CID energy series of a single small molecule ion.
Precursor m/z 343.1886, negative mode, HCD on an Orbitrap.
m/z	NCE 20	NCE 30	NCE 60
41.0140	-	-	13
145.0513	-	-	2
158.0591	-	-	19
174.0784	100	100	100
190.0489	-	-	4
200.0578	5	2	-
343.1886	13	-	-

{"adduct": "[M-H]-", "formula": "C17H24N6O2", "smiles": "N(C(=O)NCc1nc(-c2ccccn2)n[nH]1)C1(CCOC)CCCC1"}
